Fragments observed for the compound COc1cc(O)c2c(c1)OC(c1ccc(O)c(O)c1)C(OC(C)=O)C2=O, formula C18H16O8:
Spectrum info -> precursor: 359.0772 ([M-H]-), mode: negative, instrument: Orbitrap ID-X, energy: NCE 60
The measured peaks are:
178.9983 43
175.0397 38
167.0348 41
165.0191 79
139.0399 98
124.0164 100
123.0450 44
121.0293 41
